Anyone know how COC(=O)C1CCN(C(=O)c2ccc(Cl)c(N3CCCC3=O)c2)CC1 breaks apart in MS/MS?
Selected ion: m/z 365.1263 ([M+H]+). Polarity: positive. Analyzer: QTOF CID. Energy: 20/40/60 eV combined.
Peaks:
| m/z | rel. int. |
|---|---|
| 365.127 | 38 |
| 333.101 | 7 |
| 305.106 | 8 |
| 222.033 | 100 |
| 194.038 | 2 |
| 194.001 | 2 |
| 186.056 | 19 |
| 159.032 | 4 |
| 158.061 | 49 |
CCS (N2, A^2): 186.1
